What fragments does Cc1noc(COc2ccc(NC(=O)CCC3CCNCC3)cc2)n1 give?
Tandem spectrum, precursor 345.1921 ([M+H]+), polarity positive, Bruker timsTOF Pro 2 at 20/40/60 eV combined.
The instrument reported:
(345.1929,1.00) "C18H25N4O3+"
(140.1077,0.65) "C8H14NO+"
(122.0970,0.32) "C8H12N+"
(82.0654,0.07) "C5H8N+"
(96.0815,0.07) "C6H10N+"
(109.0526,0.06)
(95.0857,0.06) "C7H11+"
(112.1126,0.06) "C7H14N+"
